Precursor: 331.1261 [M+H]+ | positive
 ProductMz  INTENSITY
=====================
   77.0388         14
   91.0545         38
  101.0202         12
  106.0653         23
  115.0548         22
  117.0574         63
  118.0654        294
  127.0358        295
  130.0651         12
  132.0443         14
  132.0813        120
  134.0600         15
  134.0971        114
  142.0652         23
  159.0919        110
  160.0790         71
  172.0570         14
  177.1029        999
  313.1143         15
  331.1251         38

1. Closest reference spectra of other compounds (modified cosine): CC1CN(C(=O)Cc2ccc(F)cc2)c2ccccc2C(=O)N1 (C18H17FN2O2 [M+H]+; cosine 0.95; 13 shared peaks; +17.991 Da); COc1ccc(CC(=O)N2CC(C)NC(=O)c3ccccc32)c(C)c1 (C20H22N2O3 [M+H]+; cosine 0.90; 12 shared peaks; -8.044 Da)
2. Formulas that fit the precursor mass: C18H16F2N2O2 (+2.5 ppm), C12H26O6S2 (+5.3 ppm), C15H20F2N2O2S (-7.7 ppm), C17H24ClFOS (-9.8 ppm); 67 CHNOPSFCl formulas within 10 ppm
3. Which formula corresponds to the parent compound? C18H16F2N2O2
4. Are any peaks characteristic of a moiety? 91.0545 = benzyl/tropylium
5. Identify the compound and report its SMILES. CC1CN(C(=O)Cc2c(F)cccc2F)c2ccccc2C(=O)N1
6. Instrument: Bruker timsTOF Pro 2
7. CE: stepped 20/40/60 eV
8. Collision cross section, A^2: 167.6
